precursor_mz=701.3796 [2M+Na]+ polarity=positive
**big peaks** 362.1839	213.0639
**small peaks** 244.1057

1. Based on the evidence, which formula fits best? C20H25N3O2
2. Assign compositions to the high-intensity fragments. 362.1839 C20H25N3NaO2+, 213.0639 C10H10N2NaO2+
3. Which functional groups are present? amide; urea; benzene ring
4. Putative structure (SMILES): Cc1ccc(C(C)N(C)C(=O)NCCc2cccc(C(N)=O)c2)cc1
5. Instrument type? Bruker timsTOF Pro 2
6. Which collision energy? 60 eV
7. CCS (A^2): 260.0
